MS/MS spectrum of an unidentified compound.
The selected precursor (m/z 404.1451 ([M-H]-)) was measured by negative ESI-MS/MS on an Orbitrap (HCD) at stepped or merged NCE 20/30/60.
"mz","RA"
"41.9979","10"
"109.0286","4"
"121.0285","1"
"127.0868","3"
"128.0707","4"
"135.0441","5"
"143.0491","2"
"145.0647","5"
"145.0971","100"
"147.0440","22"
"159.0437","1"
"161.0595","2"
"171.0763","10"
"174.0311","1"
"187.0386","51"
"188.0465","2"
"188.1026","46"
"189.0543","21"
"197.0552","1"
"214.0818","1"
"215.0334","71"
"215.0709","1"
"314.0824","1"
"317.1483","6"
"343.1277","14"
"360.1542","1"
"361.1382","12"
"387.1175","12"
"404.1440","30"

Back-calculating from [M-H]-, 404.1451 + 1.0073 yields a neutral mass of 405.1524 Da.
Within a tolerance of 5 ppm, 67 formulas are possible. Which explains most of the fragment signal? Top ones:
C11H26F2N7O3PS +0.1 ppm, 83%
C13H24N7O6P -0.5 ppm, 83%
C10H22F3N9O3S +1.3 ppm, 83%
C19H23N3O7 -3.0 ppm, 100%
Preferred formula C19H23N3O7 -- -3.0 ppm, RDBE 10, strongest fragment support.
Explained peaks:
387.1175 C19H19N2O7-, loss of ammonia (H3N)
361.1382 C18H21N2O6-, loss of isocyanic acid (CHNO)
343.1277 C18H19N2O5-, loss of CH3NO2
188.1026 C7H14N3O3-, loss of C12H8O4
171.0763 C7H11N2O3-, loss of C12H11NO4
145.0971 C6H13N2O2-, loss of C13H9NO5
41.9979 CNO-, loss of C18H22N2O6; cyanate
Best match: EiM07-28582 (C19H23N3O7), SMILES c1(C)c(CC(=O)NC(CCCCNC(N)=O)C(=O)O)c(=O)oc2cc(O)ccc12
Spatial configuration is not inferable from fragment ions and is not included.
